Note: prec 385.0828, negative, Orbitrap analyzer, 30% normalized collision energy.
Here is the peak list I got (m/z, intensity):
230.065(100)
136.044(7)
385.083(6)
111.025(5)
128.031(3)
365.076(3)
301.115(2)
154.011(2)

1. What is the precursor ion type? [M-H]-
2. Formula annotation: C17H17F3N2O3S
3. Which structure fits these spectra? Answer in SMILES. CCC(C)NS(=O)(=O)c1ccc(F)c(C(=O)Nc2ccc(F)c(F)c2)c1
